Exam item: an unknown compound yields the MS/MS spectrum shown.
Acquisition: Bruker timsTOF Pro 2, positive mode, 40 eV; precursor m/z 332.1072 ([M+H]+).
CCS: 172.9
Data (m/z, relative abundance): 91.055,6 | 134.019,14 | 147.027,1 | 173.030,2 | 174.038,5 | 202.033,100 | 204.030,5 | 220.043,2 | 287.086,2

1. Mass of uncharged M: 331.0991
2. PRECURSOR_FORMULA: C16H18N3O3S+
3. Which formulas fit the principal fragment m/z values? 202.033 C11H8NOS+, 174.038 C10H8NS+, 91.055 C7H7+
4. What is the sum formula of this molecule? C16H17N3O3S
5. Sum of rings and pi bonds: 10
6. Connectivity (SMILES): O1CCN(C(=O)c2csc(Cc3ccccc3)n2)CC1C(N)=O
